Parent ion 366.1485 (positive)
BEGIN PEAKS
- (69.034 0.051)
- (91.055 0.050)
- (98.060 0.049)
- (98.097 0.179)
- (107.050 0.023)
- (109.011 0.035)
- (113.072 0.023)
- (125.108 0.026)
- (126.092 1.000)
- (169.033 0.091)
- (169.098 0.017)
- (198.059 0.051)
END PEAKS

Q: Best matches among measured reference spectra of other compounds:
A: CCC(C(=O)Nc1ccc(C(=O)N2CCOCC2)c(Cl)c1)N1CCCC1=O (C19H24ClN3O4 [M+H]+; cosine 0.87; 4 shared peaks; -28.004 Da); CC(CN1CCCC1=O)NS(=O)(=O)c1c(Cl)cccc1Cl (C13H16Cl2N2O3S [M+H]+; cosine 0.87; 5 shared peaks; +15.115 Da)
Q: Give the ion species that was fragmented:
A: [M+H]+
Q: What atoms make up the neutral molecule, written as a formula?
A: C17H23N3O4S
Q: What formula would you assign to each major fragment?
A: 198.059 C9H12NO2S+; 169.033 C8H9O2S+; 126.092 C7H12NO+; 109.011 C6H5S+; 98.097 C6H12N+; 98.060 C5H8NO+; 91.055 C7H7+; 69.034 C4H5O+
Q: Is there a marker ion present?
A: 91.055 = benzyl/tropylium
Q: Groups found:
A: lactam, sulfone, urea, benzene ring
Q: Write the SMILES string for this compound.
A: CC(CN1CCCC1=O)NC(=O)N1CCS(=O)(=O)c2ccccc2C1
Q: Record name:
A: 1,1-dioxo-N-[1-(2-oxopyrrolidin-1-yl)propan-2-yl]-2,3,4,5-tetrahydro-1lambda6,4-benzothiazepine-4-carboxamide
Q: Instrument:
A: Bruker timsTOF Pro 2
Q: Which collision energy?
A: 60 eV
Q: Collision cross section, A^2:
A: 177.2
